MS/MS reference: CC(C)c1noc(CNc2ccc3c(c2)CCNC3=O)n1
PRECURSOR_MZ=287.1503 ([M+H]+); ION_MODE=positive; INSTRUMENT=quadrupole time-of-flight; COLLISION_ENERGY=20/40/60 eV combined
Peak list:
(77.039,3)
(91.055,5)
(103.055,3)
(104.050,2)
(105.070,4)
(117.034,2)
(117.058,7)
(118.066,7)
(119.073,5)
(130.066,6)
(132.081,6)
(146.061,5)
(147.092,4)
(157.077,5)
(175.088,100)
(287.151,37)
